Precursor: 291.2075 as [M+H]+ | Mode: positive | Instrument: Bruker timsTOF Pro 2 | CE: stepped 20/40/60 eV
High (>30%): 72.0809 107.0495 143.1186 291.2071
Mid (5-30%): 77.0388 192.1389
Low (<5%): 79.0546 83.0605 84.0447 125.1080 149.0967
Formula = C17H26N2O2
Smiles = C(CC(C)NC1CCN(C(C)C)C1=O)c1ccc(O)cc1
